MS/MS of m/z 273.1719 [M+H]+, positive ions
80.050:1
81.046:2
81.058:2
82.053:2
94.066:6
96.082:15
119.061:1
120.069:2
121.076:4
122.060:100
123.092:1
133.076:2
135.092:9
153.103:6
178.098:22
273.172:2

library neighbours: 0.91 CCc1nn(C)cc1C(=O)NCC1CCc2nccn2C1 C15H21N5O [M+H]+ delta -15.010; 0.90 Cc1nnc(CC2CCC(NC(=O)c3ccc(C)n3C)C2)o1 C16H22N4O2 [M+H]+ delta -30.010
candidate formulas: C15H20N4O (+3.4 ppm), C10H20F4N4 (+8.1 ppm), C14H24O5 (+8.3 ppm), C12H24N4OS (-9.0 ppm); 11 CHNOPSFCl formulas within 10 ppm
formula: C15H20N4O
fragments: 178.098 C9H12N3O+, 153.103 C8H13N2O+, 135.092 C8H11N2+, 122.060 C7H8NO+, 121.076 C7H9N2+, 96.082 C6H10N+, 94.066 C6H8N+
smiles: c1cc(C)n(C)c1C(=O)NCC1CCc2nccn2C1
instrument: Bruker timsTOF Pro 2
collision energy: 40 eV
ccs: 166.9
